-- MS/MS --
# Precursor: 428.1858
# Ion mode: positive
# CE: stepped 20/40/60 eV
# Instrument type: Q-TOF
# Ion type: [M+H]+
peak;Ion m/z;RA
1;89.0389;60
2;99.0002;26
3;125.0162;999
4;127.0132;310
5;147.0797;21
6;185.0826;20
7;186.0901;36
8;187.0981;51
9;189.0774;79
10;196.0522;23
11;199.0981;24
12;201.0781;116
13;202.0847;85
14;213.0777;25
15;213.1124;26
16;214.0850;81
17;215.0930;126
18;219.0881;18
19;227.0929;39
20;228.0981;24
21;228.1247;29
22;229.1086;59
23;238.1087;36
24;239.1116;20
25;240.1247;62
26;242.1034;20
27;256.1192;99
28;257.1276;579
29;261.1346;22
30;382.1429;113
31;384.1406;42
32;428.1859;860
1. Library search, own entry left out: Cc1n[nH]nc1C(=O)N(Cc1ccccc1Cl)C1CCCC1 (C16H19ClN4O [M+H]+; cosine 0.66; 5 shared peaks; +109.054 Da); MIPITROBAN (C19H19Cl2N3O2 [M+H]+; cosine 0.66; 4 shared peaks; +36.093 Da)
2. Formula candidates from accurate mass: C18H35FNO3PS2 (+1.2 ppm), C22H26ClN5O2 (+2.4 ppm), C19H30Cl2F3N3 (+3.8 ppm), C15H28F6N3O2P (-8.9 ppm); 134 CHNOPSFCl formulas within 10 ppm
3. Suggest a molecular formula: C22H26ClN5O2
4. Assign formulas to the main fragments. 382.1429 C20H21ClN5O+, 256.1192 C13H14N5O+, 240.1247 C13H14N5+, 229.1086 C12H13N4O+, 215.0930 C11H11N4O+, 189.0774 C9H9N4O+, 125.0162 C7H6Cl+, 89.0389 C7H5+
5. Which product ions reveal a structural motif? 125.0162 = chlorobenzyl
6. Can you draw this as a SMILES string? CCOC(=O)c1cnc2c(c(C)nn2C)c1N1CCN(Cc2ccc(Cl)cc2)CC1
